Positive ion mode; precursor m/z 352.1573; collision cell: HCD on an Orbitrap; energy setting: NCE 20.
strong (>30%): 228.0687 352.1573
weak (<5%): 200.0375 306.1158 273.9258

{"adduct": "[M+H]+", "neutral_mass": "351.1504", "formula": "C18H25NO4S", "groups": "ester, amide, ketone, thiophene", "smiles": "C1(CCC(=O)Nc2sc(C(C)=O)c(C)c2C(=O)OCC)CCCC1"}
